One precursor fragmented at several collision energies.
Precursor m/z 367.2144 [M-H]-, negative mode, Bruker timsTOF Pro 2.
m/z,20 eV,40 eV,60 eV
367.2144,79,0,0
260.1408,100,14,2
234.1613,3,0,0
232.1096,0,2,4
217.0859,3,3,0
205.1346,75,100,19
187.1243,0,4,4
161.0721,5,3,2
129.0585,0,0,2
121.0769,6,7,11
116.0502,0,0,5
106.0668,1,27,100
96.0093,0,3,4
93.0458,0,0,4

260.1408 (C14H18N3O2-) rules the low-energy spectrum, and 106.0668 (C7H8N-) rules the high-energy one.
{"fragments": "260.1408 C14H18N3O2-, 205.1346 C12H17N2O-, 121.0769 C7H9N2-, 106.0668 C7H8N-", "formula": "C21H28N4O2", "smiles": "C(=O)(CN(CCC)C(=O)Cn1cnc2c1CCCC2)Nc1ccccc1C", "name": "N-(2-methylphenyl)-2-[N-propyl-2-(4,5,6,7-tetrahydro-1H-1,3-benzodiazol-1-yl)acetamido]acetamide"}
